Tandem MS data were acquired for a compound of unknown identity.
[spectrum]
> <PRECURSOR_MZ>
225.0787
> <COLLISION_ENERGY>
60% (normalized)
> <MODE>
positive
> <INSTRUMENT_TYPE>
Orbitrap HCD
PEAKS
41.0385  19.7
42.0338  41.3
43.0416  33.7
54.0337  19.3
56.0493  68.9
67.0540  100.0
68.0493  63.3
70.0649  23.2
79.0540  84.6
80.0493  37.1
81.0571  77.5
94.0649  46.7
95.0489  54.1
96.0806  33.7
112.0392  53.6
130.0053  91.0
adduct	[M+H]+
neutral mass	224.0716
formula	C11H13ClN2O
groups	secondary amine, pyridine, piperidine, pyrrolidine, aryl chloride
smiles	Clc1ccc(OCC2CC3CC3N2)cn1
name	Ropanicant
